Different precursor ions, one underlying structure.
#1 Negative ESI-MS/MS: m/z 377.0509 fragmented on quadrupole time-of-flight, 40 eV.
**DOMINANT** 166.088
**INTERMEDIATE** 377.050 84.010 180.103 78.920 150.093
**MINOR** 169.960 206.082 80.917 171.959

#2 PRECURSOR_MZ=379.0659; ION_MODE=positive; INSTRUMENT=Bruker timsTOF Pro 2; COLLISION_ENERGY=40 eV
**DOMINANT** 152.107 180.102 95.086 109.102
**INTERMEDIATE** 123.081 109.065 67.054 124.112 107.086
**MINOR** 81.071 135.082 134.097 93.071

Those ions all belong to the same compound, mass 378.0582 from 377.0509 as [M-H]-, 378.0586 from 379.0659 as [M+H]+.
Formula: C17H19BrN2O3
Fragments: from the [M+H]+ precursor, 180.102 C10H14NO2+; 152.107 C9H14NO+; 123.081 C8H11O+; 109.102 C8H13+; 95.086 C7H11+
Smiles: O=C(CN1C(=O)CC2(CCCCC2)C1=O)Nc1cccc(Br)c1
